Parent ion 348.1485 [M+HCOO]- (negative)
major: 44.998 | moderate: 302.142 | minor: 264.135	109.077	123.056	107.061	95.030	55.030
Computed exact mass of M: 303.1495. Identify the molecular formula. C15H18FN5O. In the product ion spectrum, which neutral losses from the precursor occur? CH2O2 (formic acid from the adduct) to 302.142. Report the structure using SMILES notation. CC(NC(=O)C1CCNc2c1nnn2C)c1ccc(F)cc1. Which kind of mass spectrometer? Orbitrap ID-X, MSn scans merged into one pseudo-MS2. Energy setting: merged NCE 15/20/40/60.
